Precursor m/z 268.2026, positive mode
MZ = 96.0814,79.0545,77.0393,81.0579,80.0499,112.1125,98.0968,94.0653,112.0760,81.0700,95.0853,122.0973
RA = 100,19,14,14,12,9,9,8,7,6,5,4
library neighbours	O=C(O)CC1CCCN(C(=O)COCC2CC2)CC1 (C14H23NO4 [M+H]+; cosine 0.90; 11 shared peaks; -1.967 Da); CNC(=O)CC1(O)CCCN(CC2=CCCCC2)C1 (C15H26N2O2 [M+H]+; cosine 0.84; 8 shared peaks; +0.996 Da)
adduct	[M+H]+
formula	C14H25N3O2
fragments	96.0814 C6H10N+; 81.0579 C5H7N+; 80.0499 C5H6N+; 79.0545 C6H7+; 77.0393 C6H5+
name	4-[2-(azepan-4-yl)acetyl]-3,3-dimethylpiperazin-2-one
smiles	CC1(C)C(=O)NCCN1C(=O)CC1CCCNCC1
instrument	Bruker timsTOF Pro 2
collision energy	60 eV
